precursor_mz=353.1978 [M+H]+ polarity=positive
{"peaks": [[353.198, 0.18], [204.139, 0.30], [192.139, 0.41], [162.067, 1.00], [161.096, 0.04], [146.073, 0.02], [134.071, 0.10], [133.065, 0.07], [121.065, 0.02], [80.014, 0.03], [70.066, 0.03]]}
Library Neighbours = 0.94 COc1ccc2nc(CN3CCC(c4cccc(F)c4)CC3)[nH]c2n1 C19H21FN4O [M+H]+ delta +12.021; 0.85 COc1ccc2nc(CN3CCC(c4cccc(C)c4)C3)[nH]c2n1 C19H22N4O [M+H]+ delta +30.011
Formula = C20H24N4O2
Fragments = 204.139 C13H18NO+, 192.139 C12H18NO+, 162.067 C8H8N3O+, 161.096 C11H13O+, 134.071 C7H8N3+, 133.065 C9H9O+
Rdbe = 11
Groups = methoxy, tertiary amine, benzene ring, pyridine, piperidine, imidazole
Name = 1-({5-methoxy-3H-imidazo[4,5-b]pyridin-2-yl}methyl)-4-(3-methoxyphenyl)piperidine
Smiles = COc1cccc(C2CCN(Cc3nc4ccc(OC)nc4[nH]3)CC2)c1
Instrument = Bruker timsTOF Pro 2
Collision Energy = 20/40/60 eV combined
Ccs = 196.7
